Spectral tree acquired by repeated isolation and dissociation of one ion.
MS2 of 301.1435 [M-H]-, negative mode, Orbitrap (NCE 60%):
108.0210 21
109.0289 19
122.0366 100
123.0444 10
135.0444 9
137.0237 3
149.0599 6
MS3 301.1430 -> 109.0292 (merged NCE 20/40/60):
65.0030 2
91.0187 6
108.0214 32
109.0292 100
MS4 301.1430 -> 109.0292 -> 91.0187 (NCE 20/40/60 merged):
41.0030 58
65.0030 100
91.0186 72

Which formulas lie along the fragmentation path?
C18H21O4- -(C12H16O2)-> C6H5O2- -(H2O)-> C6H3O-
Molecular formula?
C18H22O4
Can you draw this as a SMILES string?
CC(Cc1ccc(O)c(O)c1)C(C)Cc1ccc(O)c(O)c1
Any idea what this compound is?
Masoprocol
